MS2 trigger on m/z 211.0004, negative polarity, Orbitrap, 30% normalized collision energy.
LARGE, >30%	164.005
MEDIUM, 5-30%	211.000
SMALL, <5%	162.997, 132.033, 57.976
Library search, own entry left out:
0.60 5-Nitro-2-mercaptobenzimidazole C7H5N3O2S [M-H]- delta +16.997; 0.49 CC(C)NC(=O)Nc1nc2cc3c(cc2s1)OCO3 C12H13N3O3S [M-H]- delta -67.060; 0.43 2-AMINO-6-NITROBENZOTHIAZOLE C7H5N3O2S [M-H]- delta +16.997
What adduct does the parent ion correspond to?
[M-H]-
Exact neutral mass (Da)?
212.0078
What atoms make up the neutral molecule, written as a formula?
C8H8N2OS2
Which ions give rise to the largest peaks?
164.005 C7H4N2OS-, 57.976 CNS-
Any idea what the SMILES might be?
CSC1=N[S+]([O-])c2ccccc2N1
